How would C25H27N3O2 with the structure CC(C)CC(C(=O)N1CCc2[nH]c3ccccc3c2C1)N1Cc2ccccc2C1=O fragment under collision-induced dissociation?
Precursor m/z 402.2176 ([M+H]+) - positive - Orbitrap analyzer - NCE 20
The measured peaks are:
402.2178 = 4 = C25H28N3O2+; 247.1442 = 10 = C14H19N2O2+; 230.1176 = 61 = C14H16NO2+; 202.1227 = 100 = C13H16NO+; 158.0964 = 2 = C11H12N+; 156.0808 = 45 = C11H10N+
